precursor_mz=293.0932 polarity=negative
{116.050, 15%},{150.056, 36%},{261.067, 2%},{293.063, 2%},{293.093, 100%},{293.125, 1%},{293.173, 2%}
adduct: [M-H]-
formula: C17H14N2O3
fragments: 150.056 C8H8NO2-, 116.050 C8H6N-
class: Benzenoids > Benzene and substituted derivatives
groups: ester, amide, methoxy, benzene ring, indole
name: Cephalandole B
smiles: c1ccc(C(=O)OC)c(NC(=O)c2c[nH]c3ccccc23)c1
instrument: Orbitrap ID-X
collision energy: NCE 20%
